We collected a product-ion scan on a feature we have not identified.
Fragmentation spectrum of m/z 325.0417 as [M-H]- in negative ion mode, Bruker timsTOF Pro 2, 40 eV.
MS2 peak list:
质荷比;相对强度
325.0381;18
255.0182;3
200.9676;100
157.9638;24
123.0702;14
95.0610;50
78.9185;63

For [M-H]- the neutral molecule weighs 325.0417 + 1.0073 = 326.0490.
The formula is C11H15BrN6O (-0.3 ppm, RDBE 7).
Can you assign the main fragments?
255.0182 C10H12BrN2O-, loss of CH2N4
157.9638 C5H5BrN-, loss of C6H9N5O
123.0702 C5H7N4-, loss of C6H7BrN2O
78.9185 Br-, loss of C11H14N6O; bromide
Structural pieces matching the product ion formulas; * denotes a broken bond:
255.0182 *C(CCC)NC(=O)c1cc(Br)cn1C
157.9638 *c1cc(Br)cn1C
123.0702 *C(CCC)c1nnn[nH]1
Best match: n1n[nH]c(C(CCC)NC(=O)c2cc(Br)cn2C)n1 [C11H15BrN6O]
